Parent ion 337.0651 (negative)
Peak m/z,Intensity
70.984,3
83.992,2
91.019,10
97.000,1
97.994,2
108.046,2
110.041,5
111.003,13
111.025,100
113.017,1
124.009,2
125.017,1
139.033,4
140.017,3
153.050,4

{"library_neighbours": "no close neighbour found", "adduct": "[M-H]-", "formula": "C15H15FN2O4S", "smiles": "s1cc(C(=O)O)nc1CNC(=O)C(C)(C)Oc1ccc(F)cc1", "instrument": "Bruker timsTOF Pro 2", "collision_energy": "60 eV", "ccs": "176.0"}
